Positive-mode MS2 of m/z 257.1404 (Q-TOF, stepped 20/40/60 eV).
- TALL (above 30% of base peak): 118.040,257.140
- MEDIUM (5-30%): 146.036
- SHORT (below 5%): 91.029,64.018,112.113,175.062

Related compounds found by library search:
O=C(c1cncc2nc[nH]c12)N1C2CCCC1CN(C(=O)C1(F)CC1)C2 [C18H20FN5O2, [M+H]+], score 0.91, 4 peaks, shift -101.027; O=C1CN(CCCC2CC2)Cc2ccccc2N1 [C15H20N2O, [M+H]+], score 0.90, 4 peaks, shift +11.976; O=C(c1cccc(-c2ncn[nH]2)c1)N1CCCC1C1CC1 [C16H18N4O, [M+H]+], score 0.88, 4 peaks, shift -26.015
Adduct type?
[M+H]+
State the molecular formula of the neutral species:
C14H16N4O
What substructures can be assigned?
amide; pyridine; pyrrolidine; imidazole
Proposed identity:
2-{3H-imidazo[4,5-b]pyridine-5-carbonyl}-octahydrocyclopenta[c]pyrrole
Give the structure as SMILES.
c1cc(C(=O)N2CC3CCCC3C2)nc2[nH]cnc12
